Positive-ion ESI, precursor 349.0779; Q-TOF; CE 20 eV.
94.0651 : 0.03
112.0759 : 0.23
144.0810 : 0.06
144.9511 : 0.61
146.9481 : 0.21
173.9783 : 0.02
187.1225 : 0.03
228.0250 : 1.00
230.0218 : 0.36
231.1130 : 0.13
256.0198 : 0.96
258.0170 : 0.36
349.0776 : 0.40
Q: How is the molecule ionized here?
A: [M+H]+
Q: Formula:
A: C17H17ClN2O2S
Q: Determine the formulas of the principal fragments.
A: 256.0198 C11H11ClNO2S+, 231.1130 C13H15N2O2+, 228.0250 C10H11ClNOS+, 144.9511 C5H2ClOS+, 112.0759 C6H10NO+
Q: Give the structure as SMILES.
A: O=C(Nc1ccccc1)C1CCN(C(=O)c2ccc(Cl)s2)CC1
